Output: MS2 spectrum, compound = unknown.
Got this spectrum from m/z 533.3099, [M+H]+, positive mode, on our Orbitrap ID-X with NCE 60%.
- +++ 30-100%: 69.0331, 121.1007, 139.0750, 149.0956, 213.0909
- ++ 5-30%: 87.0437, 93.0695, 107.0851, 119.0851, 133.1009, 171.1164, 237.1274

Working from [M+H]+: M = 533.3099 - 1.0073 = 532.3026 Da.
Neutral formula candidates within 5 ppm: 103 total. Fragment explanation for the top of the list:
C29H39F3N4O2 +0.2 ppm, 100%
C27H36N10O2 +0.7 ppm, 100%
C30H44O8 -1.9 ppm, 100%
Coverage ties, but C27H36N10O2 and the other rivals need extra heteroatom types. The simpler C30H44O8 is right (-1.9 ppm; RDBE 9).
Fragments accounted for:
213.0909 C14H13O2+, loss of C16H32O6
149.0956 C10H13O+, loss of C20H32O7
139.0750 C8H11O2+, loss of C22H34O6
121.1007 C9H13+, loss of C21H32O8
119.0851 C9H11+, loss of C21H34O8
107.0851 C8H11+, loss of C22H34O8
69.0331 C4H5O+, loss of C26H40O7
Rough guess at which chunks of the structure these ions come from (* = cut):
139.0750 *C(=O)C(C)CC(=O)CC(*)C
What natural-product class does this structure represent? Terpenoids / Triterpenoids
Pretty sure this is Ganoderic Acid G, C30H44O8, SMILES C1(O)C(=O)C2=C(C(O)CC3C2(C)CCC(O)C3(C)C)C2(C)C(=O)CC(C(C)CC(=O)CC(C)C(=O)O)C12C.
